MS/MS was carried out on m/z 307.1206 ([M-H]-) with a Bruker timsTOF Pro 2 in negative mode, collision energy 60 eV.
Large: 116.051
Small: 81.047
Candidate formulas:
C17H16N4O2 (+1.8 ppm), C9H20N6O4S (+3.9 ppm), C10H13FN10O (+6.8 ppm); 36 CHNOPSFCl formulas within 10 ppm
Which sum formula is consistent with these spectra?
C17H16N4O2
Suggested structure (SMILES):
Cc1cc(C(=O)NCc2ccc(O)nc2)nn1-c1ccccc1
Give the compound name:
N-[(6-hydroxypyridin-3-yl)methyl]-5-methyl-1-phenyl-1H-pyrazole-3-carboxamide
